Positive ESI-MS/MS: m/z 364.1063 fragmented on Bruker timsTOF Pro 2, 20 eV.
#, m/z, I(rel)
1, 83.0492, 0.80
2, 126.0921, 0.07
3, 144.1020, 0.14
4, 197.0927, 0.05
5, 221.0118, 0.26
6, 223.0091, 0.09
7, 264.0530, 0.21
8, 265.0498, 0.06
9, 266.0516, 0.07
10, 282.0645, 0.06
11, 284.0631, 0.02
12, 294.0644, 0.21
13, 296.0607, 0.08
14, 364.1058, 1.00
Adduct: [M+H]+
Neutral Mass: 363.0986
Precursor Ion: C17H19ClN3O4+
Fragments: 294.0644 C13H13ClN3O3+, 264.0530 C12H11ClN3O2+, 221.0118 C10H6ClN2O2+, 144.1020 C7H14NO2+, 83.0492 C5H7O+
Formula: C17H18ClN3O4
Rdbe: 10
Groups: amide; benzene ring; morpholine; pyrazole; aryl chloride
Smiles: O=C(c1nn(-c2ccc(Cl)cc2)cc1O)N1CCOC2(CCOC2)C1
